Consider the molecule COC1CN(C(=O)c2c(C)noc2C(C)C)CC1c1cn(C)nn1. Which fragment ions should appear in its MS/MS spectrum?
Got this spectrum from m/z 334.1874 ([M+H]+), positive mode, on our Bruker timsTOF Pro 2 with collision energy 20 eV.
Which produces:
(126.092, 4)
(152.071, 100)
(183.124, 7)
(209.104, 40)
(334.187, 48)
